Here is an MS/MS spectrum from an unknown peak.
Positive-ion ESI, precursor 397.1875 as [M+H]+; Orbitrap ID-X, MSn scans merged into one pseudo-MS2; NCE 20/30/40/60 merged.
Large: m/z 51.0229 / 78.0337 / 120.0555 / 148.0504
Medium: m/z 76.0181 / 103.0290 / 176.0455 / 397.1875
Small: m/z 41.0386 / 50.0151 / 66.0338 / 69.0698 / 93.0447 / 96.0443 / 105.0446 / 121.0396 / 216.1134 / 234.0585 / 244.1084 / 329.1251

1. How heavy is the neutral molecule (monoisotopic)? 396.1798
2. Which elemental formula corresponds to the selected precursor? C21H25N4O4+
3. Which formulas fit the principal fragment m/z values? 176.0455 C8H6N3O2+, 148.0504 C7H6N3O+, 120.0555 C6H6N3+, 69.0698 C5H9+
4. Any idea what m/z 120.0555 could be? C6H6N3+
5. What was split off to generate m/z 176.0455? C13H19NO2
6. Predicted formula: C21H24N4O4
7. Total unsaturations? 12
8. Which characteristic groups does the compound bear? amide; methoxy; benzene ring; pyridine; imidazole
9. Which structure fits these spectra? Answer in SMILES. COc1ccc(OC)c(NC(=O)Cn2c(=O)n(C3CCCC3)c3ncccc32)c1
10. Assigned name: 2-{3-CYCLOPENTYL-2-OXO-1H,2H,3H-IMIDAZO[4,5-B]PYRIDIN-1-YL}-N-(2,5-DIMETHOXYPHENYL)ACETAMIDE
